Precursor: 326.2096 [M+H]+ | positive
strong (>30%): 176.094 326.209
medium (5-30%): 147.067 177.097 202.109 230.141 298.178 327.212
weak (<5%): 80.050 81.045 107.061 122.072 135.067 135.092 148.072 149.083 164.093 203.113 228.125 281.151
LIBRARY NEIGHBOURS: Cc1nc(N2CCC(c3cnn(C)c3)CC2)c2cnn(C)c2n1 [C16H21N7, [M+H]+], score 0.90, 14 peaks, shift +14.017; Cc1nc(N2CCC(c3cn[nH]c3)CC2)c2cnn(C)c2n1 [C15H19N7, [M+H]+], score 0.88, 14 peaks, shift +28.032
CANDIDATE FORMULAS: C14H32FN3S2 (+0.5 ppm), C17H23N7 (+2.6 ppm), C16H33ClFNS (+5.2 ppm), C16H27N3O4 (+6.7 ppm), C14H29F2N3OS (+7.3 ppm); 24 CHNOPSFCl formulas within 10 ppm
FORMULA: C17H23N7
FRAGMENTS: 298.178 C15H20N7+; 230.141 C12H16N5+; 202.109 C10H12N5+; 176.094 C8H10N5+; 149.083 C7H9N4+; 147.067 C7H7N4+; 135.092 C8H11N2+
RDBE: 10
SMILES: CCn1cc(C2CCN(c3nc(C)nc4c3cnn4C)CC2)cn1
INSTRUMENT: Bruker timsTOF Pro 2
COLLISION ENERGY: 20/40/60 eV combined
CCS: 186.5
